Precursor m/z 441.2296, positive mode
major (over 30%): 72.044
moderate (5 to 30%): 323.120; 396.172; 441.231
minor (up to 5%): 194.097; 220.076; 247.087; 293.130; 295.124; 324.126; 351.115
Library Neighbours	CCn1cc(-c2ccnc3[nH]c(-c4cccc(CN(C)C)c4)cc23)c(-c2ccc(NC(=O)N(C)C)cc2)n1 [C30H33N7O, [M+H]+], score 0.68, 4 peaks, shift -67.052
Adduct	[M+H]+
Neutral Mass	440.2212
Formula	C27H28N4O2
Groups	amide; tertiary amine; benzene ring; indole
Smiles	CN(C)Cc1cccc(N=C(c2ccccc2)c2c(O)[nH]c3cc(C(=O)N(C)C)ccc23)c1
Instrument	Orbitrap ID-X
Collision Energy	stepped or merged NCE 20/30/60
